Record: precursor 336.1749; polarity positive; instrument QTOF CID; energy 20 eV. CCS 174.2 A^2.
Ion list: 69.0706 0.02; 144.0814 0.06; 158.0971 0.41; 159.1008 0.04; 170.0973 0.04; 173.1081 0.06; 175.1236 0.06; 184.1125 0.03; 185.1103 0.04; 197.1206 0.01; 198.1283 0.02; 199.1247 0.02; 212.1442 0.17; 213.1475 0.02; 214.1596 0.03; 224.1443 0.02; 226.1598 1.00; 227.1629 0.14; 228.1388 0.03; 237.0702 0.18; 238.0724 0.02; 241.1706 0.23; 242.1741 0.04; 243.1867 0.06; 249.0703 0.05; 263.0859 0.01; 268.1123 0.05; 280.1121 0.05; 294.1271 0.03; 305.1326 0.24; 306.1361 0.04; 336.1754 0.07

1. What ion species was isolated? [M+H]+
2. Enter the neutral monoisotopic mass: 335.1667
3. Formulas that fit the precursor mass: C17H25N3O2S (+2.6 ppm), C22H22FNO (-2.7 ppm), C12H26ClN7S (+5.2 ppm), C14H29N3O2S2 (-7.4 ppm), C12H23F2N7S (-8.2 ppm); 37 CHNOPSFCl formulas within 10 ppm
4. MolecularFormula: C17H25N3O2S
5. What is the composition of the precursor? C17H26N3O2S+
6. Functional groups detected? sulfonamide, benzene ring, indole
7. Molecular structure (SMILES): Cc1cccc2[nH]cc(CCNS(=O)(=O)N(C)C(C)C3CC3)c12
